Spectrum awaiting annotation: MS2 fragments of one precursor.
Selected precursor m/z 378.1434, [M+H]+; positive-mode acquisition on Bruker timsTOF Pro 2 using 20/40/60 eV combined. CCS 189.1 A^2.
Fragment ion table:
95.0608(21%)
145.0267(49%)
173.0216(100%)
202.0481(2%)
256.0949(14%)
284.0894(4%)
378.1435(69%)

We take [M+H]+, so the intact neutral weighs 378.1434 - 1.0073 = 377.1361 Da.
formula_candidates=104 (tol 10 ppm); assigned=C19H18F3N3O2; error=+2.7 ppm; rdbe=11
How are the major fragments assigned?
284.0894 C14H13F3NO2+, loss of C5H6N2
256.0949 C13H13F3NO+, loss of C6H6N2O
173.0216 C8H4F3O+, loss of C11H15N3O
145.0267 C7H4F3+, loss of C12H15N3O2
95.0608 C5H7N2+, loss of C14H12F3NO2
Compound: O=C(Nc1cccnc1)C1CCN(C(=O)c2ccc(C(F)(F)F)cc2)CC1; Formula: C19H18F3N3O2
